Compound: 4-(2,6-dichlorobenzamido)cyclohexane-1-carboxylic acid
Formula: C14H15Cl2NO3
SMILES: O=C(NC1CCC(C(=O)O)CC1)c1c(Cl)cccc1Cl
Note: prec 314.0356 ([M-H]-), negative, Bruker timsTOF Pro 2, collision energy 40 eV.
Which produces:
140.990 0.03
168.065 0.79
199.041 1.00
284.025 0.41 [C13H12Cl2NO2-]
CCS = 174.1
